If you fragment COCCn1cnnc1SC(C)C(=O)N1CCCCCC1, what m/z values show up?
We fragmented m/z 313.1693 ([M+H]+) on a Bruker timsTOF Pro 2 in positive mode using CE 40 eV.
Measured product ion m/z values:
- major: 98.0963 [C6H12N+]; 154.0440 [C6H8N3S+]; 186.0697 [C7H12N3OS+]; 214.0649 [C8H12N3O2S+]
- moderate: 126.1282 [C8H16N+]; 128.0279 [C4H6N3S+]; 154.1230 [C9H16NO+]
- minor: 216.0625
CCS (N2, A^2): 173.2
